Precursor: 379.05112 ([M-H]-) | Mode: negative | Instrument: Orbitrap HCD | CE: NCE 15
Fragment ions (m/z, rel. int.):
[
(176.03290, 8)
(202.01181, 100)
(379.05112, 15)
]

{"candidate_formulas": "C10H20Cl2FN4O4P (+0.2 ppm), C13H21ClF3O3PS (-1.5 ppm), C15H10F6N2O3 (-3.1 ppm), C10H17FO14 (-4.8 ppm); 94 CHNOPSFCl formulas within 5 ppm", "formula": "C15H10F6N2O3", "fragments": "202.01181 C8H3F3NO2-; 176.03290 C7H5F3NO-", "groups": "phenol; urea; benzene ring; trifluoromethyl", "smiles": "O=C(Nc1cc(C(F)(F)F)ccc1O)Nc1cc(C(F)(F)F)ccc1O"}
